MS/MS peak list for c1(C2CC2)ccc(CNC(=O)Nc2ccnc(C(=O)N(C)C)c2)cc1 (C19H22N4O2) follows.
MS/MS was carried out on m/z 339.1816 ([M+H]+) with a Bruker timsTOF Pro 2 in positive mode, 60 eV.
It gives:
# high [above 30% of base peak]
93.0451 [C5H5N2+]
# mid [5-30%]
119.0248 [C6H3N2O+]; 91.0548 [C7H7+]; 131.0863 [C10H11+]
# low [below 5%]
111.0561; 116.0627 [C9H8+]; 115.0549 [C9H7+]; 121.0405 [C6H5N2O+]
CCS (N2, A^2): 188.2
